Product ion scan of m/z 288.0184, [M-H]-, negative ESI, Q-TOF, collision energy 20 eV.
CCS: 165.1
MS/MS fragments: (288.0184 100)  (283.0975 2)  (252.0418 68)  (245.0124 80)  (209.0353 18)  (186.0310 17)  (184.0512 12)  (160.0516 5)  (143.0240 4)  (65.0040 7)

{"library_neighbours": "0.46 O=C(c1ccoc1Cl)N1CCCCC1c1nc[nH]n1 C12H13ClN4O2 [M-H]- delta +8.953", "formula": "C13H8ClN3O3", "fragments": "252.0418 C13H6N3O3-; 186.0310 C9H4N3O2-; 160.0516 C8H6N3O-; 143.0240 C8H3N2O-; 65.0040 C4HO-", "rdbe": "11", "smiles": "O=C(Nc1cccc(-c2nnco2)c1)c1ccc(Cl)o1", "name": "5-chloro-N-[3-(1,3,4-oxadiazol-2-yl)phenyl]furan-2-carboxamide"}
